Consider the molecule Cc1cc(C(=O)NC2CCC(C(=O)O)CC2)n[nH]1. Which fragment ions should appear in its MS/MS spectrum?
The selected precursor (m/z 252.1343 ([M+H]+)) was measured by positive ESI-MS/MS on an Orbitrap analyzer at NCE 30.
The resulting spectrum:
81.0695[24] = C6H9+,109.0393[60] = C5H5N2O+,126.0658[25] = C5H8N3O+,126.0909[3] = C7H12NO+,127.0498[100],234.1237[3] = C12H16N3O2+
